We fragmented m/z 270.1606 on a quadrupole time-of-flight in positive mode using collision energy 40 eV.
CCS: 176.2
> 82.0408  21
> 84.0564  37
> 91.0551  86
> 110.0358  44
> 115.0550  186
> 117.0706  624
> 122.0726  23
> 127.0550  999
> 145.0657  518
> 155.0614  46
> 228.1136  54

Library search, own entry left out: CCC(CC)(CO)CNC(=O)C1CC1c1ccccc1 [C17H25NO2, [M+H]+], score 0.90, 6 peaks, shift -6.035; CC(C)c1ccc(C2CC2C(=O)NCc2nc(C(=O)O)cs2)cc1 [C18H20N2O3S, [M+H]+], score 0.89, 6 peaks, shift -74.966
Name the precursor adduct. [M+H]+
Which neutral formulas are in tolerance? C16H19N3O (+1.9 ppm), C13H20FN3O2 (-2.3 ppm), C14H24NO2P (-4.2 ppm), C8H23N5O3S (+4.3 ppm), C9H16FN9 (+7.6 ppm); 11 CHNOPSFCl formulas within 10 ppm
Anyone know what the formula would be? C16H19N3O
Mass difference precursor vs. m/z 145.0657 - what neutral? C6H11N3
Indicative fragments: 91.0551 = benzyl/tropylium
Can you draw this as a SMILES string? CC(C)n1cc(NC(=O)C2CC2c2ccccc2)cn1
